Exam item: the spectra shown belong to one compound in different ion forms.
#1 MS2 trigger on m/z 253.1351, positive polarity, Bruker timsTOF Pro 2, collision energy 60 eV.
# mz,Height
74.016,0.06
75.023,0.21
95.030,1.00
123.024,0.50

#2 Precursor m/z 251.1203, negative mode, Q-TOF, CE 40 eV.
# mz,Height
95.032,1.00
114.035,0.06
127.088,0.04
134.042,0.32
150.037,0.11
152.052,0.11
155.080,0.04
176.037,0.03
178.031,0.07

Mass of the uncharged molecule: 252.1278 from 253.1351 as [M+H]+, 252.1276 from 251.1203 as [M-H]-.
Which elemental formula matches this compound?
C13H17FN2O2
Annotated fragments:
from the [M-H]- precursor, 178.031 C9H5FNO2-, 152.052 C8H7FNO-, 150.037 C8H5FNO-, 134.042 C8H5FN-, 95.032 C6H4F-
Identify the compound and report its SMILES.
C(NC(=O)c1ccc(F)cc1)C(=O)NC(C)(C)C
